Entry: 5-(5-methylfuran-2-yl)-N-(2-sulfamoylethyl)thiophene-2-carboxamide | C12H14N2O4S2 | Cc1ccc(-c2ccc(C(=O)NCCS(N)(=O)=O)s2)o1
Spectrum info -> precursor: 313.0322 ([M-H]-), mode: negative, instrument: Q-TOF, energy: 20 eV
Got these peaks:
peak_list:
- [61.9706, 0.02, "NOS-"]
- [79.9814, 0.72, "H2NO2S-"]
- [93.9968, 0.03, "CH4NO2S-"]
- [105.9963, 0.05, "C2H4NO2S-"]
- [149.0031, 0.92, "C3H5N2O3S-"]
- [163.0217, 0.05, "C9H7OS-"]
- [313.0327, 1.00, "C12H13N2O4S2-"]
